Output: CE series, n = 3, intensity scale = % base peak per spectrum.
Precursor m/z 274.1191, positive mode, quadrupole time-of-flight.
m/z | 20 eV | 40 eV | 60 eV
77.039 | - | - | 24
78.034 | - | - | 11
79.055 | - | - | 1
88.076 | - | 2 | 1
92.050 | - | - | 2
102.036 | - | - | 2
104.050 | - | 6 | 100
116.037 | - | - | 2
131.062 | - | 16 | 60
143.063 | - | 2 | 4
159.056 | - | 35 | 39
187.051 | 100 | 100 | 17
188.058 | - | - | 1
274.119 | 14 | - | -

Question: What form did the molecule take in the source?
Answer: [M+H]+
Question: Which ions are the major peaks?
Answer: 187.051 C10H7N2O2+, 159.056 C9H7N2O+, 131.062 C8H7N2+, 78.034 C5H4N+
Question: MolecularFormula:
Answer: C14H15N3O3
Question: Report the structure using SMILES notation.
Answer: Cc1ccc2c(O)c(C(=O)N3CCOCC3)cnc2n1
Question: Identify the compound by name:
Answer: 7-methyl-3-(morpholine-4-carbonyl)-1,8-naphthyridin-4-ol
